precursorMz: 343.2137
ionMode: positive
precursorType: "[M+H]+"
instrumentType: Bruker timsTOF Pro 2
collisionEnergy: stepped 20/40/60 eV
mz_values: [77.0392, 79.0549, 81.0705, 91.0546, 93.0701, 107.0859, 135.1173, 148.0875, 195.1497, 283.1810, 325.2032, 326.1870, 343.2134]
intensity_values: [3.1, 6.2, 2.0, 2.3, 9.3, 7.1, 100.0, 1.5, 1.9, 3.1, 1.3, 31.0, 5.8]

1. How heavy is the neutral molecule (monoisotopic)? 342.2056
2. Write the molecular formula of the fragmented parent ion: C19H27N4O2+
3. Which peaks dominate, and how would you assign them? 326.1870 C19H24N3O2+, 135.1173 C10H15+, 107.0859 C8H11+, 93.0701 C7H9+, 79.0549 C6H7+
4. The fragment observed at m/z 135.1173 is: C10H15+
5. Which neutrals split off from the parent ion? H3N (ammonia) to 326.1870
6. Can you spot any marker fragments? 77.0392 = phenyl
7. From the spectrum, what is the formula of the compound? C19H26N4O2
8. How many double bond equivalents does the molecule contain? 9
9. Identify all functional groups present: amide; aniline nitrogen; urea; benzene ring
10. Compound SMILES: NC(=O)NC(=O)CNc1ccccc1NC12CC3CC(CC(C3)C1)C2
11. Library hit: [2-({2-[(adamantan-1-yl)amino]phenyl}amino)acetyl]urea
